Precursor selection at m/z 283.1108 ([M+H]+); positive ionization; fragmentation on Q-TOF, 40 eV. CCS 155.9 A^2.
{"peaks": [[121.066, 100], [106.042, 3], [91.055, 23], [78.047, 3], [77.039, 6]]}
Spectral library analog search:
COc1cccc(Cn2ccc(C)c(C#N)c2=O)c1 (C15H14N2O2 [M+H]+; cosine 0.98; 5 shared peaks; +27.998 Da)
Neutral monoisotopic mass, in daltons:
282.1038
Which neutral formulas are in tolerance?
C13H18N2O3S (-1.0 ppm), C8H13F3N6O2 (-6.0 ppm), C10H17ClF2N4O (-8.4 ppm); 32 CHNOPSFCl formulas within 10 ppm
Anyone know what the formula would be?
C13H18N2O3S
Parent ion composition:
C13H19N2O3S+
Top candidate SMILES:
CCNC(=O)NC(=O)CSCc1cccc(OC)c1
